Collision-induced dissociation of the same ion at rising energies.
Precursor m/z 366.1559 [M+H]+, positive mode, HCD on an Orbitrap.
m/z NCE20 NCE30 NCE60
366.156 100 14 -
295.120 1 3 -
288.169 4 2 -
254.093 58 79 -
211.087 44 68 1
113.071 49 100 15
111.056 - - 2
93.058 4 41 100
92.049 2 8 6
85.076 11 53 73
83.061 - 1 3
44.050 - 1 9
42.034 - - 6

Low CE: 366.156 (C19H20N5O3+) most intense. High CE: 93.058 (C6H7N+) most intense.
Fragments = 254.093 C14H12N3O2+; 113.071 C5H9N2O+; 93.058 C6H7N+; 85.076 C4H9N2+
Formula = C19H19N5O3
Smiles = CN1CC(c2nc(-c3cccc(OCc4cccnc4)c3)no2)NCC1=O
